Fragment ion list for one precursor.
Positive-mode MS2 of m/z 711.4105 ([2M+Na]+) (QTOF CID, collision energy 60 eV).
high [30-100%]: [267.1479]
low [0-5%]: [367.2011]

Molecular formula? C20H28N2O3
Candidate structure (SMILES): CC(C)(C)OC(=O)NC1(CC(=O)NC2CCc3ccccc32)CCC1
